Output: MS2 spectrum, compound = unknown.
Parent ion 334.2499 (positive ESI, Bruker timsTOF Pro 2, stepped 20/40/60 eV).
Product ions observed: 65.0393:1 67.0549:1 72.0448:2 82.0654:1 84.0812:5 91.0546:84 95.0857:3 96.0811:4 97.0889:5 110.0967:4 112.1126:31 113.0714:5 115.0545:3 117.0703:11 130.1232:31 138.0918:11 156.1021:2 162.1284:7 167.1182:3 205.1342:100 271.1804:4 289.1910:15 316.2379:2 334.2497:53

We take [M+H]+, so the intact neutral weighs 334.2499 - 1.0073 = 333.2426 Da.
Only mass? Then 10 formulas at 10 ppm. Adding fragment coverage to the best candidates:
C19H31N3O2 +3.0 ppm, 99%
C14H32ClN7 +5.6 ppm, 51%
C12H28FN9O +7.6 ppm, 37%
C24H31N -9.1 ppm, 48%
With C19H31N3O2, the peak at m/z 156.1021 becomes C8H14NO2+; with C14H32ClN7 it stays unassigned.
Record: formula C19H31N3O2; mass accuracy +3.0 ppm; RDBE 6; chosen by fragment support.
Top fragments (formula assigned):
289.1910 C17H25N2O2+, loss of dimethylamine or ethylamine (C2H7N)
205.1342 C12H17N2O+, loss of C7H15NO
138.0918 C8H12NO+, loss of C11H20N2O
130.1232 C7H16NO+, loss of C12H16N2O
117.0703 C9H9+, loss of C10H23N3O2
112.1126 C7H14N+, loss of C12H18N2O2
91.0546 C7H7+, loss of C12H25N3O2; benzyl/tropylium
Explained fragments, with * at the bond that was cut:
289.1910 *C(CNC(=O)N1CCCC1C(C)(C)O)Cc1ccccc1
205.1342 *C(=O)NCC(Cc1ccccc1)N(C)C
138.0918 *C(=O)N1CCCC1C(*)(C)C
130.1232 *N1CCCC1C(C)(C)O
These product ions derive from CN(C)C(CNC(=O)N1CCCC1C(C)(C)O)Cc1ccccc1, molecular formula C19H31N3O2.
